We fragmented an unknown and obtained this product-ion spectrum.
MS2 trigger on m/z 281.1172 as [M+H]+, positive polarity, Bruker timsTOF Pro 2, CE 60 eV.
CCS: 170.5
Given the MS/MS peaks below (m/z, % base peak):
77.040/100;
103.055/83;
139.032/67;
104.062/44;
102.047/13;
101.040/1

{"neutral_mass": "280.1091", "fragments": "139.032 C8H8Cl+; 104.062 C8H8+; 103.055 C8H7+; 102.047 C8H6+; 77.040 C6H5+", "diagnostic_ions": "77.040 = phenyl", "formula": "C13H17ClN4O", "rdbe": "7", "groups": "secondary amine, aniline nitrogen, benzene ring, aryl chloride", "smiles": "Cc1ccc(CNCc2nc(N(C)C)no2)cc1Cl"}
